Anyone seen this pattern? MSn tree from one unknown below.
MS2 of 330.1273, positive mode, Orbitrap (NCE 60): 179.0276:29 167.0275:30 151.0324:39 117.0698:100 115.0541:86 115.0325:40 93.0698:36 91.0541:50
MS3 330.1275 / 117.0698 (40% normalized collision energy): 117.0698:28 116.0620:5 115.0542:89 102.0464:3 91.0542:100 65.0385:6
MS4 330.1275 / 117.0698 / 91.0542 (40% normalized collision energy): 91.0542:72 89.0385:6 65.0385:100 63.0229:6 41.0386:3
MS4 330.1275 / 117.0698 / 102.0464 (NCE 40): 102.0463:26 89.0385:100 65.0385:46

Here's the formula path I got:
C17H20N3O2S+, minus C8H11N3O2S gives C9H9+, minus C2H2 gives C7H7+
C17H20N3O2S+, minus C8H11N3O2S gives C9H9+, minus CH3 gives C8H6+
Q: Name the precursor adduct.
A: [M+H]+
Q: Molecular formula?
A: C17H19N3O2S
Q: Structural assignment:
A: Cc1cn2c(=O)cc(CNC(CO)c3ccccc3C)nc2s1
